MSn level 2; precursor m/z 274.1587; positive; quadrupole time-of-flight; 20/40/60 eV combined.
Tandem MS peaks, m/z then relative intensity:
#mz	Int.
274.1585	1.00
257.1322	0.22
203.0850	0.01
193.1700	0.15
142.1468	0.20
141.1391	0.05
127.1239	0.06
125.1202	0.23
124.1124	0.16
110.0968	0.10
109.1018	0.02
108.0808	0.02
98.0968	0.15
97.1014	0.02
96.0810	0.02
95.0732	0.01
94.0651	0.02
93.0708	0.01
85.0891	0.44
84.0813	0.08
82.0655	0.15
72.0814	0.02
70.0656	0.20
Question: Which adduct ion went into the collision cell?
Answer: [M+H]+
Question: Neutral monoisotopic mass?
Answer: 273.1511
Question: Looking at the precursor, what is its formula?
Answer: C12H24N3O2S+
Question: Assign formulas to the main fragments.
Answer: 257.1322 C12H21N2O2S+, 142.1468 C8H18N2+, 125.1202 C8H15N+, 124.1124 C8H14N+, 98.0968 C6H12N+, 85.0891 C5H11N+, 82.0655 C5H8N+, 70.0656 C4H8N+
Question: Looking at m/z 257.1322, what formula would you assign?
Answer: C12H21N2O2S+
Question: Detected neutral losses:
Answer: H3N (ammonia) to 257.1322
Question: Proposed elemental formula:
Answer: C12H23N3O2S
Question: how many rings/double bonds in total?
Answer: 3
Question: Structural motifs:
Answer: secondary amine; nitrile; sulfonamide; piperazine
Question: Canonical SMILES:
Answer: CC1(C)CN(S(=O)(=O)CCCC#N)CC(C)(C)N1
